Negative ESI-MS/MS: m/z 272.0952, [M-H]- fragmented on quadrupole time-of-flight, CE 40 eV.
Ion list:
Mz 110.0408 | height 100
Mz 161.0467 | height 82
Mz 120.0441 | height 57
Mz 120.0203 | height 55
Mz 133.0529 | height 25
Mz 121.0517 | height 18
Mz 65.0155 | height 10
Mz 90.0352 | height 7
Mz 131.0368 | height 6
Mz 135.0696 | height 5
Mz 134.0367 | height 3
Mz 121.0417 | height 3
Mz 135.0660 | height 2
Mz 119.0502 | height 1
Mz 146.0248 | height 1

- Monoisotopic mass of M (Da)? 273.1026
- Elemental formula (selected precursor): C13H11FN5O-
- What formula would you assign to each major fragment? 161.0467 C7H5N4O-, 131.0368 C6H3N4-, 121.0517 C5H5N4-, 120.0441 C7H6NO-, 110.0408 C6H5FN-, 90.0352 C6H4N-
- Suggest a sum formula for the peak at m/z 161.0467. C7H5N4O-
- Which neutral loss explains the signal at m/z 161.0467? C6H6FN
- Elemental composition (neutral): C13H12FN5O
- How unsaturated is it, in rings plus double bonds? 10
- Predicted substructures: amide, nitrile, benzene ring, pyrazole, aryl fluoride
- Proposed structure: Cc1nn(CC(=O)Nc2cccc(F)c2)c(N)c1C#N
